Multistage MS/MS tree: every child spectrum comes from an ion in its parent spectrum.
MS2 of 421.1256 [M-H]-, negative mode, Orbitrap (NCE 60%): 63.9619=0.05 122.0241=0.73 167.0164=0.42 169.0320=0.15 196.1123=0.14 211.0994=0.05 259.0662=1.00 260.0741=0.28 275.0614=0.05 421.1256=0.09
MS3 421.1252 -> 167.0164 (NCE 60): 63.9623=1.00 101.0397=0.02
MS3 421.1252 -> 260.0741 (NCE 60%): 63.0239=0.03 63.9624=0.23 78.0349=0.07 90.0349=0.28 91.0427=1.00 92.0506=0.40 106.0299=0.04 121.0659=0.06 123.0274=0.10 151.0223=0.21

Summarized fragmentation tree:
C20H25N2O4S2- -(C12H18N2O2S)-> C8H7O2S-
C20H25N2O4S2- -(C6H11NO2S)-> C14H14NO2S-
{"formula": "C20H26N2O4S2", "smiles": "Cc1ccc(C)c(S(=O)(=O)Nc2ccc(S(=O)(=O)NC3CCCCC3)cc2)c1"}
